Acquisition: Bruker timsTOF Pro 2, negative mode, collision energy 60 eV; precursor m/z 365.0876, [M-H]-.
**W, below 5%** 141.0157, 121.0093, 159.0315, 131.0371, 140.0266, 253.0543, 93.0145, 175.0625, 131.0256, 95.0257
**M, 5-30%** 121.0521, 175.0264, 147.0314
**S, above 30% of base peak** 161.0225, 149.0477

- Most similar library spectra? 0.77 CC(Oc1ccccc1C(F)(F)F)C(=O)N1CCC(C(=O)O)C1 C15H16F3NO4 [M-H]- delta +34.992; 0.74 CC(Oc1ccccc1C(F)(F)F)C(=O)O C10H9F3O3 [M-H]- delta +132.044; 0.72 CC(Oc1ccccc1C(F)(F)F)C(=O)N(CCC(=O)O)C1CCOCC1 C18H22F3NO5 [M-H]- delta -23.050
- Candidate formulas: C13H15ClN8O3 (-1.9 ppm), C16H13F3N4O3 (+2.5 ppm), C16H16F2N4O2S (-3.6 ppm), C10H18F4N4O4S (-9.9 ppm); 141 CHNOPSFCl formulas within 10 ppm
- Molecular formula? C16H13F3N4O3
- Give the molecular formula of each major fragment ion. 175.0264 C7H3N4O2-; 161.0225 C7H4F3O-; 159.0315 C7H3N4O-; 147.0314 C6H3N4O-; 141.0157 C7H3F2O-; 121.0521 C5H5N4-; 121.0093 C7H2FO-
- Connectivity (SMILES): CC(Oc1ccccc1C(F)(F)F)C(=O)Nc1nnc(-c2ccoc2)[nH]1
